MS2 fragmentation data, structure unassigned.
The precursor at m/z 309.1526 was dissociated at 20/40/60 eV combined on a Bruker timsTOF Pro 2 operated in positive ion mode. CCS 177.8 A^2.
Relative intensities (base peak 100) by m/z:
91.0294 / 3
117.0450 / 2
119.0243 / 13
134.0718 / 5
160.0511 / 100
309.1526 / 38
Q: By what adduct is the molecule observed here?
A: [M+H]+
Q: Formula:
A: C15H18F2N4O
Q: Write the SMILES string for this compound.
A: O=C(NCCC1CCC(F)(F)C1)Nc1ccc2nccn2c1
